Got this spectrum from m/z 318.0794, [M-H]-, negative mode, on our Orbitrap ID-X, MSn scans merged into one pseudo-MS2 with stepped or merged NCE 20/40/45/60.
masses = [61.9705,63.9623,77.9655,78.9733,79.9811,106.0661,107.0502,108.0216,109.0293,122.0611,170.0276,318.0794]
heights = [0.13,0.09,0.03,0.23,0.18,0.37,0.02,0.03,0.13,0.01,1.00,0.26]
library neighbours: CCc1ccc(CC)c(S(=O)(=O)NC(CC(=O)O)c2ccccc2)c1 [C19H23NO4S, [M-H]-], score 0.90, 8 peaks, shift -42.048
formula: C16H17NO4S
fragments: 170.0276 C7H8NO2S-; 106.0661 C7H8N-; 78.9733 HNO2S-
smiles: Cc1ccc(S(=O)(=O)NCC2COc3ccccc3O2)cc1
